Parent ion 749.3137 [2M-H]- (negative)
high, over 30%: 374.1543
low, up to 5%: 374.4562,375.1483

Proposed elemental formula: C19H25N3O3S. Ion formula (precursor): C38H49N6O6S2-. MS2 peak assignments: 374.1543 C19H24N3O3S-. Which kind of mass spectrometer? Bruker timsTOF Pro 2. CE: 20 eV. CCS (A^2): 266.3.
